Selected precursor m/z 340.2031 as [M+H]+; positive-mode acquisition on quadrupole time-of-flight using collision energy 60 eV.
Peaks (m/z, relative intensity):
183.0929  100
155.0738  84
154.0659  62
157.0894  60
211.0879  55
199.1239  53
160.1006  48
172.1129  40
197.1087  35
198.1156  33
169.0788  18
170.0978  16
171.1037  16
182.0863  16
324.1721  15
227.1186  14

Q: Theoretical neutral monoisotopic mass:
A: 339.1947
Q: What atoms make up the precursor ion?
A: C20H26N3O2+
Q: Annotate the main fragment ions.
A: 183.0929 C12H11N2+; 155.0738 C11H9N+; 154.0659 C11H8N+
Q: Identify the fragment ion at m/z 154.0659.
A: C11H8N+
Q: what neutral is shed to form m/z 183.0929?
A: C8H15NO2
Q: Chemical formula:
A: C20H25N3O2
Q: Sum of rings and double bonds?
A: 10
Q: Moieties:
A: amide, alcohol, aniline nitrogen, benzene ring, pyridine, piperidine
Q: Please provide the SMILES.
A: N(C)(C)c1ccc(-c2cncc(C(=O)N3CCC(C)(O)CC3)c2)cc1
